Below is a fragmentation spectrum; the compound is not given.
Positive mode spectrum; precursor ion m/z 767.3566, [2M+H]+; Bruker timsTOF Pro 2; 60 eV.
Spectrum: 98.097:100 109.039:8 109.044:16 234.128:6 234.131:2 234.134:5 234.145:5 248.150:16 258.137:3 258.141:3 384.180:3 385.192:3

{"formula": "C20H22FN5O2", "smiles": "Cn1cc(-c2nc(C3CCCCCN3C(=O)Cc3ccccc3F)no2)cn1"}
